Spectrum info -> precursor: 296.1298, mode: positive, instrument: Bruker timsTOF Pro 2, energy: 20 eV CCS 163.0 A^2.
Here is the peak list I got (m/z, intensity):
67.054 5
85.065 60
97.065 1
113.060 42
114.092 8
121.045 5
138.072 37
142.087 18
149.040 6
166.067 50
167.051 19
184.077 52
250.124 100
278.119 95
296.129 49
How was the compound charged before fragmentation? [M+H]+. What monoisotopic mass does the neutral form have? 295.1220. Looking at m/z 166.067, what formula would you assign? C9H9FNO+. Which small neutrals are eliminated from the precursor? H2O (water) to 278.119, CH2O2 (formic acid (or H2O + CO)) to 250.124. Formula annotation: C15H18FNO4. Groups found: carboxylic acid, amide, benzene ring, aryl fluoride. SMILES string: C(=O)(NCC(C(=O)O)c1ccc(F)cc1)C1CCOCC1.
